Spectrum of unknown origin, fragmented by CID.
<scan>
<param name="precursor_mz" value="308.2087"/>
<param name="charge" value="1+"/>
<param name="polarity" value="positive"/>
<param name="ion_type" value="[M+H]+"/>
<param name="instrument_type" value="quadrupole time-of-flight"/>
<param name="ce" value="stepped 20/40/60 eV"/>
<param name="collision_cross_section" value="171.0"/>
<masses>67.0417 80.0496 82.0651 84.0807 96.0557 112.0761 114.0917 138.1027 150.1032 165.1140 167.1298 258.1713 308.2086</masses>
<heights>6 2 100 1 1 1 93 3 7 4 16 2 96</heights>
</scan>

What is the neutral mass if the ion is [M+H]+? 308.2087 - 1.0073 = 307.2014 Da.
The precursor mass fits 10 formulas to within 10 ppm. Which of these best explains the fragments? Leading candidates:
C12H26FN5O3 -1.8 ppm, 95%
C15H25N5O2 +1.9 ppm, 99%
C13H30N3O3P -3.4 ppm, 95%
C10H23F2N9 -9.8 ppm, 95%
C13H24F3N5 +9.9 ppm, 94%
Going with C15H25N5O2 here - most fragments fit it, +1.9 ppm off, RDBE 6.
Proposed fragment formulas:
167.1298 C8H15N4+, loss of C7H11NO2
165.1140 C8H13N4+, loss of C7H13NO2
150.1032 C8H12N3+, loss of C7H14N2O2
114.0917 C6H12NO+, loss of C9H14N4O
82.0651 C5H8N+, loss of C10H18N4O2
67.0417 C4H5N+, loss of C11H21N4O2
Output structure COC1CC(C(=O)NCc2nnc3n2CCCCC3)N(C)C1, formula C15H25N5O2.
